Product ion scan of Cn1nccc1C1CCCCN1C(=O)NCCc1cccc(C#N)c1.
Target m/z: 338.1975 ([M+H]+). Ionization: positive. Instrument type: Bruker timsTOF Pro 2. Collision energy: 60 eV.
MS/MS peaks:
faint (up to 5%):
94.0663 133.0767
moderate (5 to 30%):
95.0610 103.0551 121.0763 130.0658
intense (over 30%):
83.0613 84.0817
